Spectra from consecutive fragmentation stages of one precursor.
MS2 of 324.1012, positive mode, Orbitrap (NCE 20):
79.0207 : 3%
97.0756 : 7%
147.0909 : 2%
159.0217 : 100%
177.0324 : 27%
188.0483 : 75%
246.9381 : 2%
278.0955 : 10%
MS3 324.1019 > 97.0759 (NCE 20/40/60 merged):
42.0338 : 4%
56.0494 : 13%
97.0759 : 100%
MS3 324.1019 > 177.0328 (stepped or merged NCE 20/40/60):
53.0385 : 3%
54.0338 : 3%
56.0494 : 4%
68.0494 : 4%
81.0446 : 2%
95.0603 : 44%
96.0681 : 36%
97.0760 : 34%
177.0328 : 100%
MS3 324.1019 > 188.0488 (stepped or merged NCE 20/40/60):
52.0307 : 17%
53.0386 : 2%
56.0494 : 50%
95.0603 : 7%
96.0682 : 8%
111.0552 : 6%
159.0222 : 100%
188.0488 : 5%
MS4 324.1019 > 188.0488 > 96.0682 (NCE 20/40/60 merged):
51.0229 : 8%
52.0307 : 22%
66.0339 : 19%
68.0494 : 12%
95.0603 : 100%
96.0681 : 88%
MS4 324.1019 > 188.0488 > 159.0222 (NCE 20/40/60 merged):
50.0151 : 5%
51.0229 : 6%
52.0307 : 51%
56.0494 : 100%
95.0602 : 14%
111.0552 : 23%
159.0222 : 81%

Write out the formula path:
C14H18N3O4S+ -(C9H9NO4S)-> C5H9N2+
C14H18N3O4S+ -(C8H8O2)-> C6H10N3O2S+ -(CH2NO2S)-> C5H8N2+
C14H18N3O4S+ -(C8H8O2)-> C6H10N3O2S+ -(CH3N)-> C5H7N2O2S+
1. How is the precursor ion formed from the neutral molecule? [M+H]+
2. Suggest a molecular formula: C14H17N3O4S
3. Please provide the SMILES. Cc1c(S(=O)(=O)NCC(C(=O)O)c2ccccc2)cnn1C
